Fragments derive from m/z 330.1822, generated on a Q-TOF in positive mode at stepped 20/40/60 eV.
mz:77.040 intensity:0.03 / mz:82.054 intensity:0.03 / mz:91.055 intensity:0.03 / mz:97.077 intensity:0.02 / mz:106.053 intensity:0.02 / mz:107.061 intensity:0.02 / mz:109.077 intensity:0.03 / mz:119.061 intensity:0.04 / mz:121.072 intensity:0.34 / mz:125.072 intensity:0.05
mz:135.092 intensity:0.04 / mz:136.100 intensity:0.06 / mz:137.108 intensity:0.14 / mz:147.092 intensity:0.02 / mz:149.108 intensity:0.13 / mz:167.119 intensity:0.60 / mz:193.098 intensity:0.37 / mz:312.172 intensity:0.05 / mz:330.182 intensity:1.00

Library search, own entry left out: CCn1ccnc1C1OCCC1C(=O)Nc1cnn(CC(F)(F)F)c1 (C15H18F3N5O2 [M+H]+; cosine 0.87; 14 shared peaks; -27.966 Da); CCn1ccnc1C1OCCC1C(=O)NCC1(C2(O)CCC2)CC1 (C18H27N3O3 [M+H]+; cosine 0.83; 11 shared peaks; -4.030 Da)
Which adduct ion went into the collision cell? [M+H]+
Based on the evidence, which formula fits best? C18H23N3O3
Identify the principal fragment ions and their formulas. 193.098 C10H13N2O2+; 167.119 C9H15N2O+; 149.108 C9H13N2+; 137.108 C8H13N2+; 136.100 C8H12N2+
Functional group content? amide; alcohol; benzene ring; imidazole
Structure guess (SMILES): CCn1ccnc1C1OCCC1C(=O)NCc1cccc(CO)c1
Which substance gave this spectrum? (2R,3R)-2-(1-ethyl-1H-imidazol-2-yl)-N-{[3-(hydroxymethyl)phenyl]methyl}oxolane-3-carboxamide
